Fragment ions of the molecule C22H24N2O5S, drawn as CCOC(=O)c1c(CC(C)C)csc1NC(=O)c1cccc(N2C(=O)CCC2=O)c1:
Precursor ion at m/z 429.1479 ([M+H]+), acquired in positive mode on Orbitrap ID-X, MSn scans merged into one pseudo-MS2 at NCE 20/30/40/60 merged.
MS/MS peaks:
    51.023, 12
    65.039, 4
    77.039, 8
    78.034, 6
    91.054, 7
    96.044, 6
    104.049, 50
    105.033, 4
    117.057, 5
    118.065, 6
    132.044, 62
    146.060, 8
    174.055, 7
    192.066, 8
    202.050, 100
    383.106, 20
